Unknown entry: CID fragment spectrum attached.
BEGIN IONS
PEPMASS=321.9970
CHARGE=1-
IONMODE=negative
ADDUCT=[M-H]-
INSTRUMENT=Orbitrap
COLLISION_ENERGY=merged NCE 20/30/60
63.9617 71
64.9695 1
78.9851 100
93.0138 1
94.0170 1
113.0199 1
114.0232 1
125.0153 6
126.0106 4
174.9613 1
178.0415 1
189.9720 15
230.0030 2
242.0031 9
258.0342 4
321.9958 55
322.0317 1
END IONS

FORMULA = C11H14ClNO4S2
SMILES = C1CC(C)(NS(=O)(=O)c2ccc(Cl)cc2)CS1(=O)=O
NAME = 4-chloro-N-(3-methyl-1,1-dioxothiolan-3-yl)benzenesulfonamide
